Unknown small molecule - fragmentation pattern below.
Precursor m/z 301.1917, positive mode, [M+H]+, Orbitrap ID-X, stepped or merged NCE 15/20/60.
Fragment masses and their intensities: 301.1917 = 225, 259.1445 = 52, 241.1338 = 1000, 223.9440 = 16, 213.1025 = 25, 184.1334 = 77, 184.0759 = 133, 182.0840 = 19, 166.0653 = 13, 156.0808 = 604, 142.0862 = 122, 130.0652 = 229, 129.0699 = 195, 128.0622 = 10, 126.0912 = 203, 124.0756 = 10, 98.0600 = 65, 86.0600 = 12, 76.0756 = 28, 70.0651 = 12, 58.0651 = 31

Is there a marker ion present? 130.0652 = indolylmethyl (quinolinium). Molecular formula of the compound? C18H24N2O2. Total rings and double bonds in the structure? 8. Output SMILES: CC(C)OCCCN1C(=O)CCC1c1c[nH]c2ccccc12.
